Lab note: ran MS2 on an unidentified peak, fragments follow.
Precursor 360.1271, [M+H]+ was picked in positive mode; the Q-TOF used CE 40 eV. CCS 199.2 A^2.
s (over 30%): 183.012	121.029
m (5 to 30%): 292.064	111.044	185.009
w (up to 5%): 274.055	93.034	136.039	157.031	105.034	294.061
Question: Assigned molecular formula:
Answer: C19H21NO4S
Question: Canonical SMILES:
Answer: CS(=O)(=O)c1ccc(C(=O)Nc2cccc(OC3CCCC3)c2)cc1
Question: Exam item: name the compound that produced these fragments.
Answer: N-[3-(cyclopentyloxy)phenyl]-4-methanesulfonylbenzamide
